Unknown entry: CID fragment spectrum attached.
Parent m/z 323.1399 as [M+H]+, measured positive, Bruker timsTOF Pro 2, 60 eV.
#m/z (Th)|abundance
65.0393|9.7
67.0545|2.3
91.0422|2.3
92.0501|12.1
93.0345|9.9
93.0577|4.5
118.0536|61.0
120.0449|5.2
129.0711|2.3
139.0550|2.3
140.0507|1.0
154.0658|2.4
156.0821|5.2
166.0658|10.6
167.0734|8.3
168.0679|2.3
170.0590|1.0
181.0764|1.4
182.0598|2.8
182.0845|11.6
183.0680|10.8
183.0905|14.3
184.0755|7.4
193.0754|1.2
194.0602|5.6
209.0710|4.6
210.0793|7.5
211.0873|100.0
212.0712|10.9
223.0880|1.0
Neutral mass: 322.1317. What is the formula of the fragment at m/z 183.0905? C12H11N2+. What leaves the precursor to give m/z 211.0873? C6H8O2. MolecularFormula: C19H18N2O3. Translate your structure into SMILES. O=C(Nc1ccc(-c2nc3ccccc3o2)cc1)C1CCOCC1.
